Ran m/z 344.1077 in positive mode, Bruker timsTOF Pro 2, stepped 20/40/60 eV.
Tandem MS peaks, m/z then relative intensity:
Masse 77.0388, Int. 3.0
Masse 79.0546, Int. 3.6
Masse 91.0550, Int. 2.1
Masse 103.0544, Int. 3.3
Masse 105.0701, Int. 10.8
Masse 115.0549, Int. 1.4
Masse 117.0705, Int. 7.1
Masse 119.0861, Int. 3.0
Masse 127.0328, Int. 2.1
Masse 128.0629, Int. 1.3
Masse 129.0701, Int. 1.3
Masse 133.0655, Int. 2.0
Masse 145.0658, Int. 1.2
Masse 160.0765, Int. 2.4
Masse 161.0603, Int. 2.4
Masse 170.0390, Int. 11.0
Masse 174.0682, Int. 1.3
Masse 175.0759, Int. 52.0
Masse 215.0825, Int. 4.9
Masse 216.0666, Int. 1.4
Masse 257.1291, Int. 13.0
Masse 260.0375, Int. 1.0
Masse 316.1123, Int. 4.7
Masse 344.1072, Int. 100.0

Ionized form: [M+H]+. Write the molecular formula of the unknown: C17H17N3O3S. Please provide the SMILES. CCCc1nnc(NC(=O)c2cc(=O)c3cc(C)cc(C)c3o2)s1. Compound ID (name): 6,8-dimethyl-4-oxo-N-(5-propyl-1,3,4-thiadiazol-2-yl)-4H-chromene-2-carboxamide.
